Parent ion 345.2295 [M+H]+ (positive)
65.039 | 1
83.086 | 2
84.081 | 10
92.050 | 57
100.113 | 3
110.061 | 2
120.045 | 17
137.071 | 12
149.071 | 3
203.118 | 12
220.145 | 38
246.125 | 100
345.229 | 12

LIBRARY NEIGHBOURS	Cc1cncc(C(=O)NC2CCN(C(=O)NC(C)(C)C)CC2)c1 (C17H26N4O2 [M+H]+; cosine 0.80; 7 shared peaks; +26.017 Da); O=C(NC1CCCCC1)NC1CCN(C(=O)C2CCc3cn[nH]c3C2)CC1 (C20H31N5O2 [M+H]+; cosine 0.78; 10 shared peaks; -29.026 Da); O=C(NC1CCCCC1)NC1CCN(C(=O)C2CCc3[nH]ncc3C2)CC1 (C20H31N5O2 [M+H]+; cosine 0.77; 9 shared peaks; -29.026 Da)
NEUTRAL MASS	344.2212
FORMULA	C19H28N4O2
FRAGMENTS	246.125 C13H16N3O2+, 220.145 C12H18N3O+, 203.118 C12H15N2O+, 149.071 C8H9N2O+, 137.071 C7H9N2O+, 120.045 C7H6NO+, 92.050 C6H6N+, 84.081 C5H10N+
GROUPS	amide; urea; pyridine; piperidine
SMILES	Cc1cccc(C(=O)N2CCC(NC(=O)NC3CCCCC3)CC2)n1
NAME	1-cyclohexyl-3-[1-(6-methylpyridine-2-carbonyl)piperidin-4-yl]urea
INSTRUMENT	Bruker timsTOF Pro 2
COLLISION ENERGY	stepped 20/40/60 eV
CCS	185.2
